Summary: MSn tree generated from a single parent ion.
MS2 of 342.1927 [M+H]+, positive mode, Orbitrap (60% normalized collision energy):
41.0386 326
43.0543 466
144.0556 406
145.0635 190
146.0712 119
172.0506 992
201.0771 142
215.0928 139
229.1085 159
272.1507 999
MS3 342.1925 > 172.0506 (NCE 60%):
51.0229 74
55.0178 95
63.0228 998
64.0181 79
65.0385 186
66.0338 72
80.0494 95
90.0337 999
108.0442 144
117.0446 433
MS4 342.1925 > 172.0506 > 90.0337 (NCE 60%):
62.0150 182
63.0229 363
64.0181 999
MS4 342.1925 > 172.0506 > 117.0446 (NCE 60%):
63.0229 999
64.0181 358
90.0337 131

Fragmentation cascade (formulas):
C18H24N5O2+ -(C9H18N2O)-> C9H6N3O+ -(C3H2N2O)-> C6H4N+
C18H24N5O2+ -(C9H18N2O)-> C9H6N3O+ -(C2HNO)-> C7H5N2+
Q: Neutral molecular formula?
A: C18H23N5O2
Q: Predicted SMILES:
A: CC(C)C(=O)N1CCCN(C(=O)c2ccnc(-n3ccnc3)c2)CC1
